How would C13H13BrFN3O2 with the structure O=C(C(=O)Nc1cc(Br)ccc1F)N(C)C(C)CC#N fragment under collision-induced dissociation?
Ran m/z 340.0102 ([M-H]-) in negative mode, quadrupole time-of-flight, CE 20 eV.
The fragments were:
**over 30%** 187.9515, 195.9403, 252.9619, 272.9687
**5 to 30%** 151.0508, 224.9671, 340.0110
**up to 5%** 78.9196, 201.9670
